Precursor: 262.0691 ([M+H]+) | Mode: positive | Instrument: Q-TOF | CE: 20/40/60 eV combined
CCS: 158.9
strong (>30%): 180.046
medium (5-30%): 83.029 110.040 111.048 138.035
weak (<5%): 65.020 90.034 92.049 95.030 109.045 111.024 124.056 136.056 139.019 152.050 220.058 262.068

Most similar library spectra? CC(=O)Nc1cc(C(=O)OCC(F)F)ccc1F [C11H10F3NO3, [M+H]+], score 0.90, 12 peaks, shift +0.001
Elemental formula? C11H10F3NO3
What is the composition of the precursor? C11H11F3NO3+
Note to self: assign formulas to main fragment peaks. 180.046 C9H7FNO2+; 138.035 C7H5FNO+; 111.048 C6H6FN+; 111.024 C6H4FO+; 110.040 C6H5FN+
Report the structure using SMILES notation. CC(=O)Nc1ccc(F)c(C(=O)OCC(F)F)c1
Can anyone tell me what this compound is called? 2,2-difluoroethyl 5-acetamido-2-fluorobenzoate
